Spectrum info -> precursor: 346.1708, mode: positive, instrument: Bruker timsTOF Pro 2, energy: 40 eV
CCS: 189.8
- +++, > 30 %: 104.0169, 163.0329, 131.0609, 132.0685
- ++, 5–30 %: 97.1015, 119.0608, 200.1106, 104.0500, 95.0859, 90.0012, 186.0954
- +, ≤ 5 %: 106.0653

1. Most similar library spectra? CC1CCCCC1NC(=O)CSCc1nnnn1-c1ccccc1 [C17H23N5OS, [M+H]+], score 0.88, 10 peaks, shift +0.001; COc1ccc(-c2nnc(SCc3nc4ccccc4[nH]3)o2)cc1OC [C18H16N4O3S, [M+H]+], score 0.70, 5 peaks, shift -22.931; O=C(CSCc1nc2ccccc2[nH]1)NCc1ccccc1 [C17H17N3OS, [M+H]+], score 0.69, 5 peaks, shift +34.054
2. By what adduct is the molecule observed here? [M+H]+
3. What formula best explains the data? C17H23N5OS
4. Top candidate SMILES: c1ccc(-n2nnnc2CSCC(=O)NC2CCC(C)CC2)cc1
